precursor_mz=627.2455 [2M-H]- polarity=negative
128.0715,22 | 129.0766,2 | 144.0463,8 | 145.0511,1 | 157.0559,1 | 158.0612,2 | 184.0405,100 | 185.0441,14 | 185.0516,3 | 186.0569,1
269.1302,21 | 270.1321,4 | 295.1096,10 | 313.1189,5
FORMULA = C17H18N2O4
SMILES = O=C(O)C1CCCCN1C(=O)Cn1ccc(=O)c2ccccc21
INSTRUMENT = Bruker timsTOF Pro 2
COLLISION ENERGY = 60 eV
CCS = 247.8
